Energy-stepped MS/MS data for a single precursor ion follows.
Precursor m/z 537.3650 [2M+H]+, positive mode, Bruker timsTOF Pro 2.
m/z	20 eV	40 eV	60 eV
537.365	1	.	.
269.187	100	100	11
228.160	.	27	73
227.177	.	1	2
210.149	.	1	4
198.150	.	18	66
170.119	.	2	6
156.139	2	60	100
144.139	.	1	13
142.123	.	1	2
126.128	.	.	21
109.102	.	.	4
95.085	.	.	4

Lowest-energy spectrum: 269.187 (C14H25N2O3+) on top. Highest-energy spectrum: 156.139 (C9H18NO+) on top.
1. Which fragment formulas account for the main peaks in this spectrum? 269.187 C14H25N2O3+; 198.150 C11H20NO2+; 156.139 C9H18NO+; 144.139 C8H18NO+; 126.128 C8H16N+
2. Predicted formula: C14H24N2O3
3. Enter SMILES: CCCC1(CO)CCN(C(=O)C2CN(C(C)=O)C2)C1
4. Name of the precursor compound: 1-{3-[3-(hydroxymethyl)-3-propylpyrrolidine-1-carbonyl]azetidin-1-yl}ethan-1-one
